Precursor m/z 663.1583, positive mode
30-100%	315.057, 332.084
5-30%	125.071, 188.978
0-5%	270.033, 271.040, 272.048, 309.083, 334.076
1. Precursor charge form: [2M+H]+
2. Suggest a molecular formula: C13H18ClN3O3S
3. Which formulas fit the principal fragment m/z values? 125.071 C6H9N2O+
4. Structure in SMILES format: Cc1cc(Cl)ccc1S(=O)(=O)NCC1CCN(C(N)=O)C1
5. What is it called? 3-[(4-chloro-2-methylbenzenesulfonamido)methyl]pyrrolidine-1-carboxamide
6. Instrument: Bruker timsTOF Pro 2
7. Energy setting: 20/40/60 eV combined
8. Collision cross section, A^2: 243.8
